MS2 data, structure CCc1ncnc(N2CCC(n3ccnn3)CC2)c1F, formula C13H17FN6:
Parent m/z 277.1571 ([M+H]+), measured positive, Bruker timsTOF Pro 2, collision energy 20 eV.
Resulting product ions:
mz,intensity,formula
140.075,3,
154.078,28,C7H9FN3+
167.086,17,
180.094,14,C9H11FN3+
208.125,100,C11H15FN3+
249.150,3,
277.157,74,C13H18FN6+
Collision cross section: 155.6
